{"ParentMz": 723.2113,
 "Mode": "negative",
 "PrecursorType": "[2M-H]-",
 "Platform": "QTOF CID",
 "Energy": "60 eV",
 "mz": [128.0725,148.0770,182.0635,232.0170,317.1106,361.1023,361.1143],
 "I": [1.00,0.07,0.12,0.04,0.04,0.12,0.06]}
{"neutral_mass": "362.1100", "formula": "C18H19FN2O3S", "precursor_ion": "C36H37F2N4O6S2-", "fragments": "128.0725 C6H10NO2-", "smiles": "O=C(O)C1CCCCN1C(=O)Cc1csc(Cc2ccc(F)cc2)n1", "name": "1-(2-{2-[(4-fluorophenyl)methyl]-1,3-thiazol-4-yl}acetyl)piperidine-2-carboxylic acid"}
